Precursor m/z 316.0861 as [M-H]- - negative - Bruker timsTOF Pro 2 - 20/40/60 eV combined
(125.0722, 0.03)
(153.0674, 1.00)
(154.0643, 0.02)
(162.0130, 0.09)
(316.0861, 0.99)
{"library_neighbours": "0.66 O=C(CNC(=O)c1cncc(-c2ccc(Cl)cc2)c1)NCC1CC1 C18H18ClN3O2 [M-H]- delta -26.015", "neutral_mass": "317.0931", "candidate_formulas": "C16H16ClN3O2 (+0.9 ppm), C14H21ClNO3P (-4.4 ppm), C13H16FNO7 (+7.2 ppm); 56 CHNOPSFCl formulas within 10 ppm", "formula": "C16H16ClN3O2", "groups": "amide; lactam; benzene ring; pyridine; aryl chloride", "smiles": "O=C1CCCC(CNC(=O)c2nc3ccccc3cc2Cl)N1"}
